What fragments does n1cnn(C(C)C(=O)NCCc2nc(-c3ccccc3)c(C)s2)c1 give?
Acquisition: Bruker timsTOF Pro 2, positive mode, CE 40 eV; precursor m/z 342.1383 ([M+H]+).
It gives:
- dominant, above 30% of base peak: 202.069 [C12H12NS+]
- intermediate, 5-30%: 149.043	204.066
- minor, below 5%: 134.019	189.061 [C11H11NS+]	190.069 [C11H12NS+]	229.080 [C13H13N2S+]
